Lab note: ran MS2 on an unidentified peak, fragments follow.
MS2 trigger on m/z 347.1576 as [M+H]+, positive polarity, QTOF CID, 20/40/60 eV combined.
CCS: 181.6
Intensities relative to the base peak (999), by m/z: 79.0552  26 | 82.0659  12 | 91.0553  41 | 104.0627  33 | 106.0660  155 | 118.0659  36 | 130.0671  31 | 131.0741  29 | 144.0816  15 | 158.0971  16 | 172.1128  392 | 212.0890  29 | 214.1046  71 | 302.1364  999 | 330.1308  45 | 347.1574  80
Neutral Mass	346.1493
Neutral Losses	H3N (ammonia) to 330.1308, CH3NO (formamide (or NH3 + CO)) to 302.1364
Formula	C19H20F2N2O2
Rdbe	10
Groups	amide; primary amine; benzene ring; piperidine; aryl fluoride
Smiles	NC(C(=O)N1CCC(Oc2ccc(F)cc2F)CC1)c1ccccc1
